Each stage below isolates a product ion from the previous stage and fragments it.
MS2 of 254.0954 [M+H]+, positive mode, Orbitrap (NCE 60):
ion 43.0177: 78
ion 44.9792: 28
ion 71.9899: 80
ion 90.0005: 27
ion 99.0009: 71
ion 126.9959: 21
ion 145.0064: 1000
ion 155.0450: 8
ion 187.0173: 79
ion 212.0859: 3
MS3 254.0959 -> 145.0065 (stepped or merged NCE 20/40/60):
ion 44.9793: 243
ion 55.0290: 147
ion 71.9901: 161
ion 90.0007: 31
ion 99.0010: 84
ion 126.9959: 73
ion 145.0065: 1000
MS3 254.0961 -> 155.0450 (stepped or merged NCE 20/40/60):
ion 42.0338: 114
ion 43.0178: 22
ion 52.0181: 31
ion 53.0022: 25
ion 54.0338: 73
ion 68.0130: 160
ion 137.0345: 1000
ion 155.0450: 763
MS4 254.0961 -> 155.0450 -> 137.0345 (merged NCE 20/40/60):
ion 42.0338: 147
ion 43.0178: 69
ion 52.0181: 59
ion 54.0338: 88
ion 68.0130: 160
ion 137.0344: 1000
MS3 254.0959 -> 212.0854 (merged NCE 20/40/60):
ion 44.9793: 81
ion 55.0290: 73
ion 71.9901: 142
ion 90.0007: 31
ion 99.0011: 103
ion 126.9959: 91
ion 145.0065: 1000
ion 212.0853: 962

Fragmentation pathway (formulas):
C11H16N3O2S+ -(C2H2O)-> C9H14N3OS+
Formula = C11H15N3O2S
Smiles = CC(=O)Nc1nc(C(=O)N2CCCCC2)cs1
